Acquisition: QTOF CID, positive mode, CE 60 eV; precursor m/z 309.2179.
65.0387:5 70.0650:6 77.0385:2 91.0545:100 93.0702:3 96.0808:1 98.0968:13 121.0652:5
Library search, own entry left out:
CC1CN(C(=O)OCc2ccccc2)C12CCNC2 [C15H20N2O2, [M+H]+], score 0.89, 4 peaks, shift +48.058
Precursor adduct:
[M+H]+
Q: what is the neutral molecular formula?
C17H28N2O3
Do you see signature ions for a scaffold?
91.0545 = benzyl/tropylium, 77.0385 = phenyl
Propose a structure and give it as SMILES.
COCC(O)CN1CCC(NCc2ccccc2OC)CC1
